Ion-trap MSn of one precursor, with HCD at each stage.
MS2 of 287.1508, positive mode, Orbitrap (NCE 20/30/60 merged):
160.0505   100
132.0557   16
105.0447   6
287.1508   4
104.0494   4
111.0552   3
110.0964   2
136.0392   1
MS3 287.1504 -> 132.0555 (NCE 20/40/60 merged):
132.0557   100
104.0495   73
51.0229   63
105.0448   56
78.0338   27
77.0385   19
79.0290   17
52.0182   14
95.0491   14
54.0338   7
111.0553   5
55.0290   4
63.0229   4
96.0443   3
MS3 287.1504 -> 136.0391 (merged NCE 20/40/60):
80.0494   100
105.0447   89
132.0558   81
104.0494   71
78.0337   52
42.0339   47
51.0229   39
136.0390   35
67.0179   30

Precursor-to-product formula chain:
C15H19N4O2+ -(C8H13NO2)-> C7H6N3+
C15H19N4O2+ -(C8H13N3)-> C7H6NO2+
Name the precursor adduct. [M+H]+. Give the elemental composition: C15H18N4O2. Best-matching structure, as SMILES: n1cc(C(=O)NC23CC2COC3(C)C)c2cc(N)ccn12.
